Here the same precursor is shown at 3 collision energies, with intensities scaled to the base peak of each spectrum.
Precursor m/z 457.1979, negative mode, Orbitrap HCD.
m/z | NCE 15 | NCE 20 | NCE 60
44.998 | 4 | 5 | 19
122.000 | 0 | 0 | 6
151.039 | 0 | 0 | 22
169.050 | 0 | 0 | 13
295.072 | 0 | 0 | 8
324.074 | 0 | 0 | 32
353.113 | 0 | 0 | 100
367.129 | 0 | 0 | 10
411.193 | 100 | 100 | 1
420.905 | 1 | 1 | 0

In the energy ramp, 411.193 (C23H27N2O5-) starts as the base peak and 353.113 (C19H17N2O5-) ends as it.
What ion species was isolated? [M+HCOO]-
Fragment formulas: 411.193 C23H27N2O5-; 353.113 C19H17N2O5-
What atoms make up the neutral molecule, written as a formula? C23H28N2O5
Which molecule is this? 3,4,5-triethoxy-N-[3-(2-oxopyrrolidin-1-yl)phenyl]benzamide
What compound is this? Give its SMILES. CCOc1cc(C(=O)Nc2cccc(N3CCCC3=O)c2)cc(OCC)c1OCC
